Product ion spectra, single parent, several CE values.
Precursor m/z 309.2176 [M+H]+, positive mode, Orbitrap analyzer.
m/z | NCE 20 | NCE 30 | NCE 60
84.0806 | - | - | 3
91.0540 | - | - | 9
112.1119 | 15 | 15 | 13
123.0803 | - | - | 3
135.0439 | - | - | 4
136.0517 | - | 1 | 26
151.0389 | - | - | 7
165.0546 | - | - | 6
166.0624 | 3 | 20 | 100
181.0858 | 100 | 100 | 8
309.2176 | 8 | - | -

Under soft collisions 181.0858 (C10H13O3+) leads; under hard collisions 166.0624 (C9H10O3+) leads.
{"formula": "C17H28N2O3", "smiles": "c1(CNCC2CCCN2CC)ccc(OC)c(OC)c1OC"}
